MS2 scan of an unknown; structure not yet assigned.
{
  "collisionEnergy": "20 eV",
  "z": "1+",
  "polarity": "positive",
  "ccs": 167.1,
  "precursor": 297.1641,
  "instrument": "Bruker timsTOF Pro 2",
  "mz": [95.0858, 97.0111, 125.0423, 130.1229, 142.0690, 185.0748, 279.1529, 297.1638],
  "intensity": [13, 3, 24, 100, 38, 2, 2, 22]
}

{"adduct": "[M+H]+", "neutral_mass": "296.1558", "fragments": "142.0690 C7H12NS+; 130.1229 C7H16NO+; 125.0423 C7H9S+; 95.0858 C7H11+", "formula": "C15H24N2O2S", "rdbe": "5", "groups": "alcohol, urea, thiophene", "name": "1-[2-(hydroxymethyl)cyclohexyl]-3-[2-(thiophen-3-yl)propyl]urea", "smiles": "CC(CNC(=O)NC1CCCCC1CO)c1ccsc1"}
